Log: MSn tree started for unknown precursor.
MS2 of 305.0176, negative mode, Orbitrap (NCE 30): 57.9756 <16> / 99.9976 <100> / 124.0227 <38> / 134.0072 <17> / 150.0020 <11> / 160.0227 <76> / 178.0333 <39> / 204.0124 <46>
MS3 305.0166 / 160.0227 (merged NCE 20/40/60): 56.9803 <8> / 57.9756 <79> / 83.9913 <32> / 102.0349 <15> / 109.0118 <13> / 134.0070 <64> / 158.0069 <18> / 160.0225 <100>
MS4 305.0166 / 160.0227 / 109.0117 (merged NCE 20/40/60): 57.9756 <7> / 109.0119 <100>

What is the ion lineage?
C12H9N4O2S2-, minus C3H3N3O2S gives C9H6NS-, minus C3HN gives C6H5S-
1. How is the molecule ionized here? [M-H]-
2. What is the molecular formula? C12H10N4O2S2
3. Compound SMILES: O=C(CC1Sc2ccccc2NC1=O)Nc1nncs1
